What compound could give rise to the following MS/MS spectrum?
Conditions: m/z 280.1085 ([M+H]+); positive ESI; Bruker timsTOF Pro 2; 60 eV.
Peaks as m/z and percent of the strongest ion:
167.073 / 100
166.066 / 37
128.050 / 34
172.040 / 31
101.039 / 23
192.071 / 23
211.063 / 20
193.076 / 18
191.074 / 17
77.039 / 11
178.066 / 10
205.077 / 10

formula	C16H13N3O2
smiles	Cn1cc(C=Cc2ccc3cc(C(=O)O)ccc3n2)cn1
